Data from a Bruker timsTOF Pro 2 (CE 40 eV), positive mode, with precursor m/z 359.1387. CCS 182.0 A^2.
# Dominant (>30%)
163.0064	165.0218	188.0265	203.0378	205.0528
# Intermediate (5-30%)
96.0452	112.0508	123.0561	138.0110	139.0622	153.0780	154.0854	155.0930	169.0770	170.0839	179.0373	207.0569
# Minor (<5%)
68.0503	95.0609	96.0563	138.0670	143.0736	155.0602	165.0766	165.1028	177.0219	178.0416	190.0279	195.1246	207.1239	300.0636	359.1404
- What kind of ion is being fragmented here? [M+H]+
- What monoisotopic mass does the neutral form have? 358.1309
- Fragment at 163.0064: C8H4ClN2+
- What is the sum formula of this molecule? C17H19ClN6O
- Structure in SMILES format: CN(Cc1cc(=O)[nH]c(N)n1)C1CCN(c2cc(Cl)ccc2C#N)C1
